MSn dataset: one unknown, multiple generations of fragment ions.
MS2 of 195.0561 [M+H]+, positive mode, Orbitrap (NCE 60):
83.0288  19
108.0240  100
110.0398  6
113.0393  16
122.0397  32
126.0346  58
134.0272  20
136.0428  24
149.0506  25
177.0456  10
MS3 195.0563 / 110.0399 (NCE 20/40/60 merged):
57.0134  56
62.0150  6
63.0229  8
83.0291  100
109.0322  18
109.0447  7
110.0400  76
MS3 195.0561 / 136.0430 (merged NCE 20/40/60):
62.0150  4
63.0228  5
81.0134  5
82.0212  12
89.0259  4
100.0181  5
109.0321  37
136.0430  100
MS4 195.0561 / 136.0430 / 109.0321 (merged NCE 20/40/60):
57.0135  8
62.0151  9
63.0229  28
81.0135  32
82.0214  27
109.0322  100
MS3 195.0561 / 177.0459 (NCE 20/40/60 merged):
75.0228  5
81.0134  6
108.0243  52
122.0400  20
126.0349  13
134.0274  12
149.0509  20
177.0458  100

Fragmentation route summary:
C9H8FN2O2+, minus C2H3O2 gives C7H5FN2+, minus CHN gives C6H4FN+
C9H8FN2O2+, minus H2O gives C9H6FN2O+
Formula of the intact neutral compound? C9H7FN2O2
Structure, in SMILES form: Cn1ncc2ccc(F)c(C(=O)O)c21
Best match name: 6-fluoro-1-methyl-1H-indazole-7-carboxylic acid
